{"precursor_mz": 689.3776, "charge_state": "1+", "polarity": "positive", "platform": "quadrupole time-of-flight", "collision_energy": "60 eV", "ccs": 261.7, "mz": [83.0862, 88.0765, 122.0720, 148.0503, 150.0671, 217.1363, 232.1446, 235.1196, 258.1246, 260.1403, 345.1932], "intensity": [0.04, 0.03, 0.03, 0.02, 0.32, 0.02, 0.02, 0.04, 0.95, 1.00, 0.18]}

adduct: [2M+H]+
formula: C18H24N4O3
smiles: O=c1[nH]cc(CN2CCOCC2)cc1-c1noc(C2CCCCC2)n1
